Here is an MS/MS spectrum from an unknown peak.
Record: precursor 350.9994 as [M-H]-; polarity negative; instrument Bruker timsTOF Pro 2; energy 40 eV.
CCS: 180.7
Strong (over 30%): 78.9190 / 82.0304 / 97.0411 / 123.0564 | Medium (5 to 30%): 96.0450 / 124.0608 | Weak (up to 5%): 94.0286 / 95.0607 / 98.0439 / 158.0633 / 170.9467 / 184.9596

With [M-H]- as the ion type, we get M = 350.9994 + 1.0073 = 352.0067.
Allowing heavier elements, C14H13BrN2O4 fits at +2.3 ppm (RDBE 9).
Interpretation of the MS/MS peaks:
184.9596 C7H6BrO-, loss of C7H6N2O3
170.9467 C6H4BrO-, loss of C8H8N2O3
123.0564 C6H7N2O-, loss of C8H5BrO3
97.0411 C4H5N2O-, loss of C10H7BrO3
82.0304 C4H4NO-, loss of C10H8BrNO3
78.9190 Br-, loss of C14H12N2O4; bromide
Substructures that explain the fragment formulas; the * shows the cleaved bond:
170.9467 *Oc1cc(Br)ccc1*
82.0304 *Cc1nc(*)co1
Taken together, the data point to O=C(O)c1coc(CN2CCOc3cc(Br)ccc3C2)n1 (C14H13BrN2O4).
